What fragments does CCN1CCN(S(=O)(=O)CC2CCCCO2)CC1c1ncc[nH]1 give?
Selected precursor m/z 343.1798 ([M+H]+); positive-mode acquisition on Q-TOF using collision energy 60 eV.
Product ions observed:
{69.0457, 15} [C3H5N2+]
{82.0535, 7} [C4H6N2+]
{83.0613, 45} [C4H7N2+]
{95.0608, 9} [C5H7N2+]
{96.0689, 33} [C5H8N2+]
{97.0766, 66} [C5H9N2+]
{111.0923, 100} [C6H11N2+]
{112.1000, 57} [C6H12N2+]
